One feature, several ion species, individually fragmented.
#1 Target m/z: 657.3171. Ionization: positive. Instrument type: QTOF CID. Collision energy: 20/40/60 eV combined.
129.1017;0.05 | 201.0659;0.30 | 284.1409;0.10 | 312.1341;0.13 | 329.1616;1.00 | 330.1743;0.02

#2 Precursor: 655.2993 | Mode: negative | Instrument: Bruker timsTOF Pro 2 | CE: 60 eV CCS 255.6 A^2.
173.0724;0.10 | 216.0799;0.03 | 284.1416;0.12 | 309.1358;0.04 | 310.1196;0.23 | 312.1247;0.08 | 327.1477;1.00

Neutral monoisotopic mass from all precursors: 328.1549 from 657.3171 as [2M+H]+, 328.1533 from 655.2993 as [2M-H]-.
{"formula": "C17H20N4O3", "fragments": "from the [2M+H]+ precursor, 329.1616 C17H21N4O3+, 312.1341 C17H18N3O3+, 284.1409 C16H18N3O2+, 201.0659 C11H9N2O2+, 129.1017 C6H13N2O+", "smiles": "COc1cccc(-c2cc(C(=O)N3CCC(C(N)=O)CC3)[nH]n2)c1"}
